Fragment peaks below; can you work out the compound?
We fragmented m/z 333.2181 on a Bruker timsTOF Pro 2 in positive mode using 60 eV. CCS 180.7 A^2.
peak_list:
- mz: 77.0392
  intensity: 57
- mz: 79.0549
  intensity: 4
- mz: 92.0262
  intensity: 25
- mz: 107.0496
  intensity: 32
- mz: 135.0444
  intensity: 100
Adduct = [M+H]+
Precursor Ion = C19H29N2O3+
Fragments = 135.0444 C8H7O2+, 107.0496 C7H7O+, 92.0262 C6H4O+, 79.0549 C6H7+, 77.0392 C6H5+
Diagnostic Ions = 135.0444 = methylenedioxybenzyl or methoxybenzoyl, 77.0392 = phenyl
Formula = C19H28N2O3
Rdbe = 7
Groups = amide; methoxy; tertiary amine; benzene ring
Smiles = COc1ccc(C(=O)N2CCCN(CC3CCC(C)O3)CC2)cc1
